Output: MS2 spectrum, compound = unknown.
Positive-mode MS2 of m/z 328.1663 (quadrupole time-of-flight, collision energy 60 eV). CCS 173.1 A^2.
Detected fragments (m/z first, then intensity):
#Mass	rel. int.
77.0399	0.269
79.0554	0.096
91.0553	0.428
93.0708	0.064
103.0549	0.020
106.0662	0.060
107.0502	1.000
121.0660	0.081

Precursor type [M+H]+; M(neutral) = 328.1663 - 1.0073 = 327.1590 Da.
Within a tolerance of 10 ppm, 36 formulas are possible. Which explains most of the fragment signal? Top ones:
C11H21N9OS +0.1 ppm, 100%
C15H22FN3O4 -1.3 ppm, 100%
C18H21N3O3 +2.2 ppm, 100%
C16H26NO4P -2.8 ppm, 100%
Parsimony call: C18H21N3O3 (+2.2 ppm, RDBE 10) beats C11H21N9OS, which covers the fragments equally but needs more heteroatom kinds.
So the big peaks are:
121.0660 C8H9O+, loss of C10H13N3O2
107.0502 C7H7O+, loss of C11H15N3O2
106.0662 C7H8N+, loss of C11H14N2O3
93.0708 C7H9+, loss of C11H13N3O3
91.0553 C7H7+, loss of C11H15N3O3; benzyl/tropylium
79.0554 C6H7+, loss of C12H15N3O3
77.0399 C6H5+, loss of C12H17N3O3; phenyl
Bond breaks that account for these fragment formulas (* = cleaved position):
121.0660 *COc1cccc(C*)c1
79.0554 *c1ccccc1
77.0399 *c1ccccc1
Structure: CNC(=O)COc1cccc(CNC(C(N)=O)c2ccccc2)c1 (C18H21N3O3).
